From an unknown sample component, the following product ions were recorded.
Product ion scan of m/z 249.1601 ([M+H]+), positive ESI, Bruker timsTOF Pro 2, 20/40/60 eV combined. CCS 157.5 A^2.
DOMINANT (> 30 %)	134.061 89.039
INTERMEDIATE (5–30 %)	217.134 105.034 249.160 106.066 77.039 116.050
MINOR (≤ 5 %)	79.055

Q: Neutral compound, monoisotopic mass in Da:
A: 248.1525
Q: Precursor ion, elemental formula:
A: C14H21N2O2+
Q: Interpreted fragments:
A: 217.134 C13H17N2O+; 134.061 C8H8NO+; 116.050 C8H6N+; 106.066 C7H8N+; 105.034 C7H5O+; 89.039 C7H5+; 79.055 C6H7+; 77.039 C6H5+
Q: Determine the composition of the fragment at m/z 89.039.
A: C7H5+
Q: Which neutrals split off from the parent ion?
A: CH4O (methanol) to 217.134
Q: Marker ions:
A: 105.034 = benzoyl, 77.039 = phenyl
Q: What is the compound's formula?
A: C14H20N2O2
Q: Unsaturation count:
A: 6
Q: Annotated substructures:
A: amide; methoxy; primary amine; benzene ring; pyrrolidine
Q: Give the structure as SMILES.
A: COCC1CCCN1C(=O)c1ccc(CN)cc1
